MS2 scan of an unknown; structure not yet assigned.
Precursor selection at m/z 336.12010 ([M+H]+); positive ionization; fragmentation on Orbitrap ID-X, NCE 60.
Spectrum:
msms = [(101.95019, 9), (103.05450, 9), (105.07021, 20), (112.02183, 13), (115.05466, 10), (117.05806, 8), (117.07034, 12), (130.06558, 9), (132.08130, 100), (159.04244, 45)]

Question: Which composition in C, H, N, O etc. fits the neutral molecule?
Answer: C18H16F3NO2
Question: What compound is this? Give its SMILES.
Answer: O=C(C(O)c1cccc(C(F)(F)F)c1)N1CCc2ccccc2C1
